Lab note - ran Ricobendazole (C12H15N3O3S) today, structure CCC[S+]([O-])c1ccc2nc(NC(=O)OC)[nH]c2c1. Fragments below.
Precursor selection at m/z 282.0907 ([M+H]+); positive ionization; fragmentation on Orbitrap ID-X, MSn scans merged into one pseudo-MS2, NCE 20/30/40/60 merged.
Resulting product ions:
208.0174 = 1.00 | 191.0146 = 0.77 | 159.0425 = 0.69 | 131.0477 = 0.28 | 77.0259 = 0.24 | 240.0434 = 0.21 | 104.0368 = 0.21 | 163.0197 = 0.17 | 207.0096 = 0.13 | 160.0504 = 0.12 | 119.0477 = 0.11 | 136.0089 = 0.11 | 190.0068 = 0.07 | 92.0368 = 0.06 | 108.9980 = 0.06 | 239.0357 = 0.06
